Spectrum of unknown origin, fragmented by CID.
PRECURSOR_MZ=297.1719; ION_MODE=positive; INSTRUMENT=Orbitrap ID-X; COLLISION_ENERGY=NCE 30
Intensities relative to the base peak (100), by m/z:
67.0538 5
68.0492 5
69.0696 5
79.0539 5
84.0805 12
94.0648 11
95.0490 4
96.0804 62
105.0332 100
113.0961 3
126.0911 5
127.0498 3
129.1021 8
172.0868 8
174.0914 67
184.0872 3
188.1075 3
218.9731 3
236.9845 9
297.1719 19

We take [M+H]+, so the intact neutral weighs 297.1719 - 1.0073 = 296.1646 Da.
Within 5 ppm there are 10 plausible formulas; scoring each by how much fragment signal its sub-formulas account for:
C14H21FN4O2 -0.8 ppm, 93%
C15H25N2O2P -2.5 ppm, 93%
C17H20N4O +3.1 ppm, 96%
C16H25ClN2O -3.1 ppm, 70%
Rather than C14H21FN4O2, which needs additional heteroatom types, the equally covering C17H20N4O is selected (+3.1 ppm, RDBE 10).
Product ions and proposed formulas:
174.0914 C11H12NO+, loss of C6H9N3
172.0868 C10H10N3+, loss of C7H11NO
105.0332 C7H5O+, loss of C10H16N4; benzoyl
96.0804 C6H10N+, loss of C11H11N3O
94.0648 C6H8N+, loss of C11H13N3O
84.0805 C5H10N+, loss of C12H11N3O
69.0696 C5H9+, loss of C12H12N4O
68.0492 C4H6N+, loss of C13H15N3O
67.0538 C5H7+, loss of C12H14N4O
Fragment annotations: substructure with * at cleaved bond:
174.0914 *C1CCN(C(=O)c2ccccc2)C1
105.0332 *C(=O)c1ccccc1
84.0805 *CC1CCN(*)C1
68.0492 *C1CCN(*)C1
Output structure O=C(c1ccccc1)N1CCC(Cn2cc(C3CC3)nn2)C1, formula C17H20N4O.
